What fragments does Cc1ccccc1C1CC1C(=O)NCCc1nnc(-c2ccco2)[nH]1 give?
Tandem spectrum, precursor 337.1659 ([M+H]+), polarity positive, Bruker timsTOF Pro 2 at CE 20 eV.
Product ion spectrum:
SMALL PEAKS (0-5%) | 141.071 205.072
MID-SIZE PEAKS (5-30%) | 162.067 319.156 131.086
BIG PEAKS (30-100%) | 179.094 337.166 159.081
